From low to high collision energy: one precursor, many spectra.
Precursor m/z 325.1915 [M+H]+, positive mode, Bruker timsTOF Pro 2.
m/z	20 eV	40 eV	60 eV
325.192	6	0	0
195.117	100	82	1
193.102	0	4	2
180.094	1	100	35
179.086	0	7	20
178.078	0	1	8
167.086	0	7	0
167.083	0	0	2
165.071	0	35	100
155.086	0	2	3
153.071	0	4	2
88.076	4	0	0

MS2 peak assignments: 195.117 C15H15+; 180.094 C14H12+; 179.086 C14H11+
What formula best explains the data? C20H24N2O2
Proposed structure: Cc1cccc(C(NC(=O)N2CCC2CO)c2cccc(C)c2)c1
Any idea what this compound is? N-[bis(3-methylphenyl)methyl]-2-(hydroxymethyl)azetidine-1-carboxamide
